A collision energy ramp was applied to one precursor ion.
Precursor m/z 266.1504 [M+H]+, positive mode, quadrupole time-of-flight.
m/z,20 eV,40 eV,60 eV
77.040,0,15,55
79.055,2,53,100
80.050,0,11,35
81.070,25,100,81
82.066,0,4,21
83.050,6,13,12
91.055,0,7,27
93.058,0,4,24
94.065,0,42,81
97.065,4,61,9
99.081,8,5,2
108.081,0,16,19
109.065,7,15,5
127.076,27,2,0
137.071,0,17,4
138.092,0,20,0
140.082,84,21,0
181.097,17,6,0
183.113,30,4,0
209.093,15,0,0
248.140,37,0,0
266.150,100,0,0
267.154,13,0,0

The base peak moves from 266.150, C13H20N3O3+, at the lowest energy to 79.055, C6H7+, at the highest.
Q: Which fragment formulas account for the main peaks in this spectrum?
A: 248.140 C13H18N3O2+, 209.093 C10H13N2O3+, 183.113 C9H15N2O2+, 181.097 C9H13N2O2+, 140.082 C6H10N3O+, 137.071 C7H9N2O+, 97.065 C6H9O+, 83.050 C5H7O+
Q: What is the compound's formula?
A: C13H19N3O3
Q: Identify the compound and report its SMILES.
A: O=C(Cc1noc(C2CCCOCC2)n1)NC1CC1
